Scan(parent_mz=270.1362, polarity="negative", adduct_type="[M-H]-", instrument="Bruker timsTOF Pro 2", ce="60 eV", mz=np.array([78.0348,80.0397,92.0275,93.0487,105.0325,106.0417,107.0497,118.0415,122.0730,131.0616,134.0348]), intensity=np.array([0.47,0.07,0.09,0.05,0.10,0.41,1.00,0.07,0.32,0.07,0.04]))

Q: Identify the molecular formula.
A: C14H17N5O
Q: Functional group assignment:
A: amide; tertiary amine; pyridine; piperazine; imidazole
Q: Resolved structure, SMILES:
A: CN1CCN(C(=O)c2ccncc2)CC1c1ncc[nH]1
